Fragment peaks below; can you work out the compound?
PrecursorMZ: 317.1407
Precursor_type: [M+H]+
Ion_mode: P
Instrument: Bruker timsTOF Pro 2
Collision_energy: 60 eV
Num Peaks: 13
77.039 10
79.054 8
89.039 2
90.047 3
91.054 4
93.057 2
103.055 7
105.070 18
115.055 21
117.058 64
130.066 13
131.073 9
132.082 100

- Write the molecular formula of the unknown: C19H16N4O
- Structure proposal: N#CCn1c(CN2CCc3ccccc32)nc2ccccc2c1=O
